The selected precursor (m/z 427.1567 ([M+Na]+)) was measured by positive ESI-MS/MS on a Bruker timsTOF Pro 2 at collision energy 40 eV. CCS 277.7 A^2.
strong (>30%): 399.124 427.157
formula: C20H22F2N4O3
smiles: O=C(Cn1ccc(NC(=O)C2(c3ccc(F)cc3F)CCC2)n1)N1CCOCC1
name: 1-(2,4-difluorophenyl)-N-{1-[2-(morpholin-4-yl)-2-oxoethyl]-1H-pyrazol-3-yl}cyclobutane-1-carboxamide
